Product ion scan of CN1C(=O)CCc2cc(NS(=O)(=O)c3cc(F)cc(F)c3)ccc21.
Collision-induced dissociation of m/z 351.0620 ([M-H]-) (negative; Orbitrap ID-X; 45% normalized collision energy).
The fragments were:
mz,intensity,formula
351.0618,39,C16H13F2N2O3S-
336.0382,14,C15H10F2N2O3S-
308.0429,8,C14H10F2N2O2S-
287.0997,43,
272.0760,100,
176.9821,49,
175.0871,48,C10H11N2O-
129.0152,13,
